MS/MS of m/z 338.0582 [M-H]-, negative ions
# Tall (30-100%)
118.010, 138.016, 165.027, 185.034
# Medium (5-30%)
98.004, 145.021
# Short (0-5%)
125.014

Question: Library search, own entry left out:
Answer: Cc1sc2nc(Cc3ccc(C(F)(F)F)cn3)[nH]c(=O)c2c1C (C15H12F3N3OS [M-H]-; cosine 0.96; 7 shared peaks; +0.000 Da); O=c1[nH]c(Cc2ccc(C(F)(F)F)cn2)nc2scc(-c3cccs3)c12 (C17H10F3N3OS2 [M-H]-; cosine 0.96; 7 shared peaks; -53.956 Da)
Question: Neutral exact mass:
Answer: 339.0653
Question: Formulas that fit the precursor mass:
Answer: C15H12F3N3OS (+0.5 ppm), C13H9N9OS (+1.2 ppm), C14H17ClF3NOS (-4.9 ppm), C9H19F2NO6S2 (+9.7 ppm); 100 CHNOPSFCl formulas within 10 ppm
Question: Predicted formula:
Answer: C15H12F3N3OS
Question: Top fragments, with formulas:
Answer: 138.016 C7H2F2N-; 118.010 C7HFN-
Question: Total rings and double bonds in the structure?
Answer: 10
Question: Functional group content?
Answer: pyridine, thiophene, pyrimidine, trifluoromethyl
Question: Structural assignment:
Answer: c1(Cc2ccc(C(F)(F)F)cn2)nc2sc(CC)cc2c(=O)[nH]1
Question: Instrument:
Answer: Bruker timsTOF Pro 2
Question: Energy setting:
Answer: 60 eV
Question: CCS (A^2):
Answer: 174.5
